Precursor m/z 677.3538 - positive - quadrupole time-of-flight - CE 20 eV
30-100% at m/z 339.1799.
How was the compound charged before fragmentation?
[2M+H]+
Anyone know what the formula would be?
C19H22N4O2
Annotated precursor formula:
C38H45N8O4+
Annotate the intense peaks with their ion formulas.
339.1799 C19H23N4O2+
